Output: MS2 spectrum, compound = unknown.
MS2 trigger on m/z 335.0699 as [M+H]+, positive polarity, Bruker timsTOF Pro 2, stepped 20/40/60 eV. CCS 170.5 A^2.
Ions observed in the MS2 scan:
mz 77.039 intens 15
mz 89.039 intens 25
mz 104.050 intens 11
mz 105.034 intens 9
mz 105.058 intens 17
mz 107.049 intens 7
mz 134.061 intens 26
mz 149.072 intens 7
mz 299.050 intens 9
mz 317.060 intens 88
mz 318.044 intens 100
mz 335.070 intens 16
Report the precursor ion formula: C15H15N2O5S+. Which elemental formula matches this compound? C15H14N2O5S. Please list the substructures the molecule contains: carboxylic acid, amide, sulfonamide, benzene ring. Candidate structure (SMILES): S(=O)(=O)(NCc1cccc(C(N)=O)c1)c1ccc(C(=O)O)cc1.
